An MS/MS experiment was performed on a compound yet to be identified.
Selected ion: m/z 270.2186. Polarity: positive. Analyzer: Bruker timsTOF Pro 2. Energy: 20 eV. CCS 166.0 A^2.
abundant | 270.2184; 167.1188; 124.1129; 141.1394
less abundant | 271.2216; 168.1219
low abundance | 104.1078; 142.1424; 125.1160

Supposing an [M+H]+ ion, M works out to 270.2186 - 1.0073 = 269.2113 Da.
The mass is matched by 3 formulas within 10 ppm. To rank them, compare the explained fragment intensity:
C14H27N3O2 +3.7 ppm, 88%
C7H24FN9O +9.4 ppm, 45%
C9H25F2N7 -9.8 ppm, 0%
The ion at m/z 124.1129 discriminates the candidates: C14H27N3O2 gives C8H14N+, while C7H24FN9O offers no subformula.
Taking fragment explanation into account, C14H27N3O2 ranks highest (+3.7 ppm; RDBE 3).
My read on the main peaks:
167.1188 C9H15N2O+, loss of C5H13NO
141.1394 C8H17N2+, loss of C6H11NO2
124.1129 C8H14N+, loss of C6H14N2O2
104.1078 C5H14NO+, loss of C9H14N2O
Substructures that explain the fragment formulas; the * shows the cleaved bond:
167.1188 *C(=O)NC1CCN(CC=C)CC1
141.1394 *NC1CCN(CC=C)CC1
124.1129 *C1CCN(CC=C)CC1
104.1078 *NC(CO)C(C)C
The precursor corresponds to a C14H27N3O2 species with structure C=CCN1CCC(NC(=O)NC(CO)C(C)C)CC1.
